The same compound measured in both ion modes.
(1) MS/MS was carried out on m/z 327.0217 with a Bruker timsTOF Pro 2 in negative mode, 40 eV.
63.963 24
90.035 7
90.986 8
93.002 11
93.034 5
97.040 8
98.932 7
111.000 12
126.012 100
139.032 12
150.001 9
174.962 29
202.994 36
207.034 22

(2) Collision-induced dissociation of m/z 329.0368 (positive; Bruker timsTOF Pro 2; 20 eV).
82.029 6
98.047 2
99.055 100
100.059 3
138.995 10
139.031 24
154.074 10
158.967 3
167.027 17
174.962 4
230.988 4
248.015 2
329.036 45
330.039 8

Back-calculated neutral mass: 328.0290 from 327.0217 as [M-H]-; 328.0295 from 329.0368 as [M+H]+.
Elemental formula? C13H13ClN2O4S
Fragmentation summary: from the [M+H]+ precursor, 230.988 C9H8ClO3S+, 174.962 C6H4ClO2S+, 154.074 C7H10N2O2+, 99.055 C4H7N2O+, 82.029 C4H4NO+
Annotated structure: Cc1cc(NC(=O)C(C)S(=O)(=O)c2ccccc2Cl)on1
